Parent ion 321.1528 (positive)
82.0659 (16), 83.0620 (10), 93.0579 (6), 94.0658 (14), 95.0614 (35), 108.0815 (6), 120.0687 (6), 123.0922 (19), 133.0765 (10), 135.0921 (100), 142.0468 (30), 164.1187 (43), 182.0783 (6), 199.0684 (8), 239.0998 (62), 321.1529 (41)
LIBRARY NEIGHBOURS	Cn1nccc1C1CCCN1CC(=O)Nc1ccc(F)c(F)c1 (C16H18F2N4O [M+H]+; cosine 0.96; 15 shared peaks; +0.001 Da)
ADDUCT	[M+H]+
FORMULA	C16H18F2N4O
FRAGMENTS	239.0998 C12H13F2N2O+; 164.1187 C9H14N3+; 142.0468 C7H6F2N+; 135.0921 C8H11N2+; 133.0765 C8H9N2+; 123.0922 C7H11N2+; 83.0620 C4H7N2+; 82.0659 C5H8N+
GROUPS	amide, tertiary amine, benzene ring, pyrrolidine, pyrazole, aryl fluoride
SMILES	c1cnn(C)c1C1CCCN1CC(=O)Nc1ccc(F)cc1F
INSTRUMENT	Bruker timsTOF Pro 2
COLLISION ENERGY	stepped 20/40/60 eV
CCS	172.8
